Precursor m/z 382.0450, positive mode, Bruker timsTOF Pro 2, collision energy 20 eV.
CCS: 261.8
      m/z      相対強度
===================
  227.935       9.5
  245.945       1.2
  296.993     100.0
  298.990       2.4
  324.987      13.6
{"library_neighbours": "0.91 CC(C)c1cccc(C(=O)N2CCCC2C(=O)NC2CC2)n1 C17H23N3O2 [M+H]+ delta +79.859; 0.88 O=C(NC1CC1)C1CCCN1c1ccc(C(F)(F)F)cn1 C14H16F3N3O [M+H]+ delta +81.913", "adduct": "[M+H]+", "formula": "C16H16ClN3O2S2", "precursor_ion": "C16H17ClN3O2S2+", "fragments": "324.987 C13H10ClN2O2S2+, 296.993 C12H10ClN2OS2+, 227.935 C8H3ClNOS2+", "smiles": "O=C(NC1CC1)C1CCCN1C(=O)c1csc(-c2ccc(Cl)s2)n1"}
